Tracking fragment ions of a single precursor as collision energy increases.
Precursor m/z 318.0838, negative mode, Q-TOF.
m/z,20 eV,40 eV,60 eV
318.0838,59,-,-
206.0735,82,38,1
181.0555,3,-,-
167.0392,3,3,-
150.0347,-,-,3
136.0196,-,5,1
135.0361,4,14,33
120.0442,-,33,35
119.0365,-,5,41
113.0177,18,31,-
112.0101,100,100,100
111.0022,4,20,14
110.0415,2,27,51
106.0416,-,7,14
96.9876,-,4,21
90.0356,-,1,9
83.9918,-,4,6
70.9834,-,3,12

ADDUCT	[M-H]-
FRAGMENTS	135.0361 C7H4FN2-; 120.0442 C7H6NO-; 110.0415 C6H5FN-
FORMULA	C14H14FN5OS
SMILES	Cc1cn2nc(N(C)CC(=O)Nc3cccc(F)c3)sc2n1
